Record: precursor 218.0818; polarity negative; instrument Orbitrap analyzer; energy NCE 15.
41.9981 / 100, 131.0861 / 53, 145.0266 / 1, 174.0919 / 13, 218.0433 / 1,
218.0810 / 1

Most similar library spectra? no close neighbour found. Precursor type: [M-H]-. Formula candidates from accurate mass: C10H15F2NS (-1.1 ppm), C7H14ClN5O (+1.8 ppm), C12H13NO3 (-2.1 ppm); 5 CHNOPSFCl formulas within 5 ppm. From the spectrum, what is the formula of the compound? C12H13NO3. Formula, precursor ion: C12H12NO3-. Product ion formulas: 174.0919 C11H12NO-, 131.0861 C10H11-, 41.9981 CNO-. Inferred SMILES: O=C1CCC(C(=O)O)(c2ccccc2)CN1.
